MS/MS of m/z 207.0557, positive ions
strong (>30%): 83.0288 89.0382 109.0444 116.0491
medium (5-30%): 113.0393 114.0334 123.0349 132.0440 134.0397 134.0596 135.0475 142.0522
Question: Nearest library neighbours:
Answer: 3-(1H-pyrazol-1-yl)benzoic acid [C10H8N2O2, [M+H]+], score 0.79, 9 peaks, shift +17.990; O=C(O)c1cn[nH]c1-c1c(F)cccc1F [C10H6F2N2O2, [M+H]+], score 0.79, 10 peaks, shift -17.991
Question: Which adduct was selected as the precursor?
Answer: [M+H]+
Question: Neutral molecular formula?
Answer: C10H7FN2O2
Question: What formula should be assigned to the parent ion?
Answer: C10H8FN2O2+
Question: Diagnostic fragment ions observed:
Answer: 109.0444 = fluorobenzyl
Question: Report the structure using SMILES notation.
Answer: O=C(O)c1ccc(-n2cccn2)c(F)c1
Question: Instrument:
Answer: Orbitrap ID-X
Question: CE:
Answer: 60% (normalized)
